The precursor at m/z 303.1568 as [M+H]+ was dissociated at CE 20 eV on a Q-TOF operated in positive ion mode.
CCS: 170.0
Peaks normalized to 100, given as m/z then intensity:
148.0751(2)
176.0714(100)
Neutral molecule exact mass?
302.1491
Formula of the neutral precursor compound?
C14H18N6O2
Give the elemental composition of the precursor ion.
C14H19N6O2+
Exercise: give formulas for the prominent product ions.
176.0714 C10H10NO2+
Canonical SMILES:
CC(=O)Nc1cc(C(=O)NC(C)c2nnnn2C)ccc1C
